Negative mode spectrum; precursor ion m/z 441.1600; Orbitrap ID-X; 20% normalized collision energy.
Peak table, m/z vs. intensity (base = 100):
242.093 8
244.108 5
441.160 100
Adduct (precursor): [M-H]-
So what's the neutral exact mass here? 442.1675
Precursor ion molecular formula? C22H25N4O4S-
For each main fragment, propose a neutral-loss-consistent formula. 242.093 C13H12N3O2-
Give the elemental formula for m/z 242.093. C13H12N3O2-
m/z 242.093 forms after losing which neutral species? C9H13NO2S
Formula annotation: C22H26N4O4S
Unsaturation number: 12
Anyone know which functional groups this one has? amide, sulfonamide, benzene ring, pyrrolidine, furan, pyrazole
Enter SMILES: Cc1oc(-c2[nH]ncc2C(=O)N2CCCC2)cc1S(=O)(=O)NCCCc1ccccc1
Proper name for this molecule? 2-METHYL-N-(3-PHENYLPROPYL)-5-[4-(PYRROLIDINE-1-CARBONYL)-1H-PYRAZOL-5-YL]FURAN-3-SULFONAMIDE
